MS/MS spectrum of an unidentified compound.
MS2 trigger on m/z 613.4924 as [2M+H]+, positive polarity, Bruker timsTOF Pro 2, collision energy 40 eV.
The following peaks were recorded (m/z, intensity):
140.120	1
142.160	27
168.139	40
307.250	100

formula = C17H30N4O
smiles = C1CCN(C(=O)NCCCc2cn[nH]c2C)C1CC(C)(C)C
